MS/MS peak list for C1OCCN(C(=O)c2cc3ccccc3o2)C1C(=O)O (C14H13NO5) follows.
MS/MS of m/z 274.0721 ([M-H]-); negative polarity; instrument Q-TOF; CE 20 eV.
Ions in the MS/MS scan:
117.0338:100|161.0239:77|200.0708:2|230.0851:11|274.0739:15
CCS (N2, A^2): 234.2
